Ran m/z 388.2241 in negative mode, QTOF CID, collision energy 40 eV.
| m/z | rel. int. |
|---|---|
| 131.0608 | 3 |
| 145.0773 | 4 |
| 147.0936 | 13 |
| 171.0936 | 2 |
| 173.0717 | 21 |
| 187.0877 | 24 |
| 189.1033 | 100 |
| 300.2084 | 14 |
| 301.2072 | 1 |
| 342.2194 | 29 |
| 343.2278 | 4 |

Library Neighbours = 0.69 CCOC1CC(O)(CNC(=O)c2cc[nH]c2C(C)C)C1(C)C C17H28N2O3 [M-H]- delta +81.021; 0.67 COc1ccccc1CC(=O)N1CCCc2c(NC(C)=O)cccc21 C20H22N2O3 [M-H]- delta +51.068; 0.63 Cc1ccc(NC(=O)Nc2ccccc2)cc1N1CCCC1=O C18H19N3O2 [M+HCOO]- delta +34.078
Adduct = [M+HCOO]-
Neutral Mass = 343.2260
Candidate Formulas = C20H29N3O2 (-0.2 ppm), C12H31ClFN7O (-1.1 ppm), C17H30FN3O3 (-3.6 ppm); 18 CHNOPSFCl formulas within 10 ppm
Formula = C20H29N3O2
Fragments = 342.2194 C20H28N3O2-; 300.2084 C18H26N3O-; 189.1033 C11H13N2O-; 187.0877 C11H11N2O-; 173.0717 C10H9N2O-
Name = N-cyclooctyl-5-acetamido-1,2,3,4-tetrahydroisoquinoline-2-carboxamide
Smiles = CC(=O)Nc1cccc2c1CCN(C(=O)NC1CCCCCCC1)C2
